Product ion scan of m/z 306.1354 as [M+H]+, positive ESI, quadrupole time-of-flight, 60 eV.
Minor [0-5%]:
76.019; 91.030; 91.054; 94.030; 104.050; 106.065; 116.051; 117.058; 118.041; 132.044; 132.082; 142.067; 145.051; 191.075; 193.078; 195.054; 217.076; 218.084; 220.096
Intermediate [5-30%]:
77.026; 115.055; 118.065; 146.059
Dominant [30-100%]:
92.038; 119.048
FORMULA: C17H15N5O
SMILES: C=CCN(C(=O)c1ccnc(-n2cncn2)c1)c1ccccc1
NAME: N-phenyl-N-(prop-2-en-1-yl)-2-(1H-1,2,4-triazol-1-yl)pyridine-4-carboxamide
